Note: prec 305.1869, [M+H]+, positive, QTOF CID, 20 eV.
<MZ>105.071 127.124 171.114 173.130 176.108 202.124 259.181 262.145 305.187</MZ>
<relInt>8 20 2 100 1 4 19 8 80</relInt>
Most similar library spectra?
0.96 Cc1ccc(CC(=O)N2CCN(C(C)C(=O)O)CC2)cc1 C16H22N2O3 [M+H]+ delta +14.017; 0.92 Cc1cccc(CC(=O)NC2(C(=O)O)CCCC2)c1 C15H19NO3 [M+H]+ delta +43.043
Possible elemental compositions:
C16H29ClO3 (-3.0 ppm), C17H24N2O3 (+3.1 ppm), C15H21FN6 (-5.1 ppm), C12H24F4N2O2 (+7.3 ppm); 16 CHNOPSFCl formulas within 10 ppm
Which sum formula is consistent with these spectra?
C17H24N2O3
Interpreted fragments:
259.181 C16H23N2O+, 173.130 C8H17N2O2+, 127.124 C7H15N2+
What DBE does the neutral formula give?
7
Structural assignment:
CCC(C(=O)O)N1CCN(C(=O)Cc2ccc(C)cc2)CC1
